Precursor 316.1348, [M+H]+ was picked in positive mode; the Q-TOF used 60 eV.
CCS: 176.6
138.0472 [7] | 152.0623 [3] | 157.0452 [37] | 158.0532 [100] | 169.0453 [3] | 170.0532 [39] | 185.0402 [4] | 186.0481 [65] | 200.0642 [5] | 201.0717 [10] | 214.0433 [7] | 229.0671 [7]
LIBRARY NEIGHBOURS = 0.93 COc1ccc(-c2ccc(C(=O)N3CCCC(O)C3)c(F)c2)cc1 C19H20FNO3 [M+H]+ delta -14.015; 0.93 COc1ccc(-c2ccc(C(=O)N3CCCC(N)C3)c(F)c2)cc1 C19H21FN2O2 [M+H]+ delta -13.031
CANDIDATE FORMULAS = C11H24ClFN3O2P (-1.1 ppm), C18H18FNO3 (+1.4 ppm), C12H24Cl2FN3O (-1.7 ppm), C16H20F3NS (+2.1 ppm), C12H27Cl2N3S (-8.7 ppm); 43 CHNOPSFCl formulas within 10 ppm
FORMULA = C18H18FNO3
GROUPS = amide, methoxy, benzene ring, morpholine, aryl fluoride
SMILES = COc1ccc(-c2ccc(C(=O)N3CCOCC3)c(F)c2)cc1
